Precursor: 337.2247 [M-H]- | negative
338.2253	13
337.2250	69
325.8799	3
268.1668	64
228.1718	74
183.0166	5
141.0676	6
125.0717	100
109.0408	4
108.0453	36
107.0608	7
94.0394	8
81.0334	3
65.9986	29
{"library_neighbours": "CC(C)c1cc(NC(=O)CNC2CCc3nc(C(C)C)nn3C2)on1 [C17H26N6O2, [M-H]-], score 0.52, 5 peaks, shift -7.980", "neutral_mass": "338.2318", "formula": "C17H30N4O3", "fragments": "268.1668 C13H22N3O3-, 228.1718 C11H22N3O2-, 141.0676 C6H9N2O2-, 125.0717 C6H9N2O-, 108.0453 C6H6NO-, 107.0608 C6H7N2-, 94.0394 C4H4N3-, 65.9986 C3NO-", "groups": "amide, alcohol, tertiary amine, piperazine", "smiles": "CCC1CN(CC(=O)Nc2cc(C(C)C)no2)CCN1CC(C)O", "name": "2-[3-ethyl-4-(2-hydroxypropyl)piperazin-1-yl]-N-[3-(propan-2-yl)-1,2-oxazol-5-yl]acetamide", "instrument": "Bruker timsTOF Pro 2", "collision_energy": "40 eV", "ccs": "193.9"}
